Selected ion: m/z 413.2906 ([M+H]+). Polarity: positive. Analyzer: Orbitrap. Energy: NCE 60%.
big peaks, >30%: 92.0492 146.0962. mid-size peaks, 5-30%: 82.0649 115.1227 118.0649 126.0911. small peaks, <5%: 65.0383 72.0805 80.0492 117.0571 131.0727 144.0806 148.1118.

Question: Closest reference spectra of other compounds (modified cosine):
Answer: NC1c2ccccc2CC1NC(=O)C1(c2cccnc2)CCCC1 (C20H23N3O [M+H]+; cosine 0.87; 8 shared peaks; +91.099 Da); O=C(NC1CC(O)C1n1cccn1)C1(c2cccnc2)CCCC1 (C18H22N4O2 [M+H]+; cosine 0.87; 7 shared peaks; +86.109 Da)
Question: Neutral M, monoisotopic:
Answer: 412.2838
Question: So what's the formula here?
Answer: C24H36N4O2
Question: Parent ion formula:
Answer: C24H37N4O2+
Question: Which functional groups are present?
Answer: amide, tertiary amine, pyridine, piperidine, piperazine
Question: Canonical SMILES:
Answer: CCN1CCN(C(=O)CC2CCN(C(=O)C3(c4cccnc4)CCCC3)CC2)CC1
